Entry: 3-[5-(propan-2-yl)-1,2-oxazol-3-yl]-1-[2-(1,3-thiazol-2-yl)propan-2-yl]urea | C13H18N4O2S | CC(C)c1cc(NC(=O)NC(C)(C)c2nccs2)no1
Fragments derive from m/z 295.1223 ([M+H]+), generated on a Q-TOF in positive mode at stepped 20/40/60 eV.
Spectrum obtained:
strong (>30%): 126.0383
medium (5-30%): 153.0667 170.0933
weak (<5%): 98.0068 143.0648 86.0068 127.0876 295.1227
